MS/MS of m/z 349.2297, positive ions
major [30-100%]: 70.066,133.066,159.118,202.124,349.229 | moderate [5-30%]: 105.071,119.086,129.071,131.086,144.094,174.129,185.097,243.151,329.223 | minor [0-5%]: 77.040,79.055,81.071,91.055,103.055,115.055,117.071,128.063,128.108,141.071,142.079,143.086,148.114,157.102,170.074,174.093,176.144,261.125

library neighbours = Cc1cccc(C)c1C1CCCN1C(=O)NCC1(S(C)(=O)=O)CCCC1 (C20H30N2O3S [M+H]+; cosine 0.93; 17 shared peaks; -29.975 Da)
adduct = [M+H]+
neutral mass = 348.2213
candidate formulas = C13H29FN8S (+1.2 ppm), C19H34ClFO2 (-2.0 ppm), C20H29FN2O2 (+3.2 ppm), C17H33FN2O2S (-6.5 ppm), C23H28N2O (+6.5 ppm); 21 CHNOPSFCl formulas within 10 ppm
formula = C20H29FN2O2
fragments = 243.151 C12H20FN2O2+, 202.124 C10H17FNO2+, 70.066 C4H8N+
smiles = Cc1cccc(C)c1C1CCCN1C(=O)NCC1(CF)CCOCC1
instrument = Bruker timsTOF Pro 2
collision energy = 20/40/60 eV combined
ccs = 177.1
